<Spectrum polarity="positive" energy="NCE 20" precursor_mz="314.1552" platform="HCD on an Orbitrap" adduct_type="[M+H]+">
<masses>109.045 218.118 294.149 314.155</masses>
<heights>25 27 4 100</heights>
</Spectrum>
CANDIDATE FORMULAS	C13H28ClNO3S (+0.3 ppm), C19H20FNO2 (+0.4 ppm), C10H23N3O8 (-1.9 ppm), C13H26Cl2FN3 (-2.7 ppm), C11H27N3O3S2 (-4.7 ppm); 16 CHNOPSFCl formulas within 5 ppm
FORMULA	C19H20FNO2
PRECURSOR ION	C19H21FNO2+
DIAGNOSTIC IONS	109.045 = fluorobenzyl
SMILES	Fc1ccc(CN2CCc3c(OCCC)cccc3C2=O)cc1
